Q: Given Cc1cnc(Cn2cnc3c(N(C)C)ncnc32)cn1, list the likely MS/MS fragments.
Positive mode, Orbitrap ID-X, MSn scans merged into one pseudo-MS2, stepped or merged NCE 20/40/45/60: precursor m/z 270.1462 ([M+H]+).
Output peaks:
m/z	intensity %
53.0385	6
66.0337	6
80.0493	32
107.0603	9
120.0430	14
121.0508	9
122.0586	6
125.0708	75
134.0586	17
162.0774	13
164.0931	100
270.1462	74
